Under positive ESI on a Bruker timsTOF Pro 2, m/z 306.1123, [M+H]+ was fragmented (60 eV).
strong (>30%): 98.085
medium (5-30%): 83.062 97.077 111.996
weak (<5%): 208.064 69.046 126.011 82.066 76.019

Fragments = 208.064 C10H11ClN3+, 111.996 C5H3ClN+, 98.085 C5H10N2+, 97.077 C5H9N2+, 83.062 C4H7N2+
Formula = C14H16ClN5O
Smiles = Clc1ccc(C(=O)N2CCN(C)C(c3ncc[nH]3)C2)nc1
